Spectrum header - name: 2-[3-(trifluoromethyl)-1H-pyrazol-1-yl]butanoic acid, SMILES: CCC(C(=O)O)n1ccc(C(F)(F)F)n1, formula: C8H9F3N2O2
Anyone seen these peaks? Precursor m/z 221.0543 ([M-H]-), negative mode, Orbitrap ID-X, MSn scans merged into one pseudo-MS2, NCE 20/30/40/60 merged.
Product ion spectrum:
over 30%: 68.9954 157.0578. 5 to 30%: 62.0034 82.0096 91.0300 107.0613 117.0457 122.0284 135.0173 177.0640 221.0538. up to 5%: 50.0034 88.0065 90.0348 137.0519.
